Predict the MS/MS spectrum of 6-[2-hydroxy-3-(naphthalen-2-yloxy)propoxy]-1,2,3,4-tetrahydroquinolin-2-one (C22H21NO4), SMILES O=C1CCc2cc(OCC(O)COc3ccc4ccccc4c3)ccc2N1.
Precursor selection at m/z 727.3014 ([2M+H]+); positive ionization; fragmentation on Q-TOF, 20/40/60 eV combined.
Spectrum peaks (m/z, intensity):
strong (>30%): 364.1559 [C22H22NO4+]
medium (5-30%): 202.0870 [C12H12NO2+] 183.0810 [C13H11O+]
weak (<5%): 162.0557 [C9H8NO2+] 220.0974 [C12H14NO3+] 164.0717 [C9H10NO2+] 176.0712 [C10H10NO2+] 174.0921 [C11H12NO+]
